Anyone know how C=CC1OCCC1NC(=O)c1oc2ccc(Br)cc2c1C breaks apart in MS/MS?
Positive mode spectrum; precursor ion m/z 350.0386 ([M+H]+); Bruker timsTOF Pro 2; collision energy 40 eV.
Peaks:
97.0650 3
102.0466 8
180.9648 11
192.9650 2
208.9601 3
236.9547 100
CCS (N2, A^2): 174.4
